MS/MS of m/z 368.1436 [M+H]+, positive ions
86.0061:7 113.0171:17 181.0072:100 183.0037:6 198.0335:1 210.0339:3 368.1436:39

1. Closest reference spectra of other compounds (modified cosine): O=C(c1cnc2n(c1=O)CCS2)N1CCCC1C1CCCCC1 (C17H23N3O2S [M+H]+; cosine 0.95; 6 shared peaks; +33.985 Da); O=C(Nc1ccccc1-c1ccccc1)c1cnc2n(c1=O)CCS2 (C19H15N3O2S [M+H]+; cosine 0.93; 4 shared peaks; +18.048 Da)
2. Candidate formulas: C20H21N3O2S (+2.4 ppm), C12H17F4N7O2 (-4.5 ppm), C22H22ClNO2 (+6.6 ppm); 85 CHNOPSFCl formulas within 10 ppm
3. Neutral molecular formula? C20H21N3O2S
4. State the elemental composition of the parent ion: C20H22N3O2S+
5. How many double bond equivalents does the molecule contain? 12
6. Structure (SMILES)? c1(=O)c(C(=O)N2CC(c3ccccc3)C3CCCC32)cnc2n1CCS2
7. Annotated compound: 6-{3-phenyl-octahydrocyclopenta[b]pyrrole-1-carbonyl}-2H,3H,5H-[1,3]thiazolo[3,2-a]pyrimidin-5-one
8. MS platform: Bruker timsTOF Pro 2
9. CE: stepped 20/40/60 eV
10. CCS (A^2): 187.8
